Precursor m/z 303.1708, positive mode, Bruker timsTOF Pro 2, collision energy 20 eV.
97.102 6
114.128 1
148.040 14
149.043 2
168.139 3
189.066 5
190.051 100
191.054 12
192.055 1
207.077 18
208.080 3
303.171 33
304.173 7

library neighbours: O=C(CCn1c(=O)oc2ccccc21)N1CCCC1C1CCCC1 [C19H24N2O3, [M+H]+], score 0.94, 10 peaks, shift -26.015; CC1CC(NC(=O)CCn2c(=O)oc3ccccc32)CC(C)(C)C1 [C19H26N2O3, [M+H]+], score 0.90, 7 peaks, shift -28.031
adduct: [M+H]+
candidate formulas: C17H22N2O3 (+1.6 ppm), C15H24F2N2S (+2.3 ppm), C14H26ClF3O (+3.6 ppm), C14H26N2O3S (-9.6 ppm); 21 CHNOPSFCl formulas within 10 ppm
formula: C17H22N2O3
fragments: 207.077 C10H11N2O3+, 190.051 C10H8NO3+, 189.066 C10H9N2O2+, 148.040 C8H6NO2+, 97.102 C7H13+
smiles: CC1CCCCC1NC(=O)CCn1c(=O)oc2ccccc21
